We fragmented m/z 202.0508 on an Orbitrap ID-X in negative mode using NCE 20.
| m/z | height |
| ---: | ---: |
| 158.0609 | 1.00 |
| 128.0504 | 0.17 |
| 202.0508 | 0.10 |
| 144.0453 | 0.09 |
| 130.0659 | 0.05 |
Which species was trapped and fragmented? [M-H]-
What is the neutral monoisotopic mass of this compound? 203.0582
Parent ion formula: C11H8NO3-
MS2 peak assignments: 158.0609 C10H8NO-, 144.0453 C9H6NO-, 130.0659 C9H8N-, 128.0504 C9H6N-
m/z 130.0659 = C9H8N-
Which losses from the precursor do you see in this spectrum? CO2 (carbon dioxide) to 158.0609
Top-ranked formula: C11H9NO3
What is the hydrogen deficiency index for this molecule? 8
Class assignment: Organoheterocyclic compounds > Quinolines and derivatives > Quinoline carboxylic acids
Q: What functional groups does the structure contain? carboxylic acid; methoxy; benzene ring; pyridine
Canonical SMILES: COc1ccc2nccc(C(=O)O)c2c1
Name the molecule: Quininic acid
Detected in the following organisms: Abutilon theophrasti
